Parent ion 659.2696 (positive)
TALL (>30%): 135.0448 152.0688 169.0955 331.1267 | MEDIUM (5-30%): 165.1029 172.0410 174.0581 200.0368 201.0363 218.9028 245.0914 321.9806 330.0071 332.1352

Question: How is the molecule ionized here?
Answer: [2M+Na]+
Question: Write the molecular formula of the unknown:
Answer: C14H20F2N2O4
Question: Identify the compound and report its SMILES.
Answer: CC1(CNC(=O)N2CC3COCC3(C(=O)O)C2)CC(F)(F)C1
Question: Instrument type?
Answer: Bruker timsTOF Pro 2
Question: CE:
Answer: 60 eV
Question: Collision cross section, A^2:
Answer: 235.1
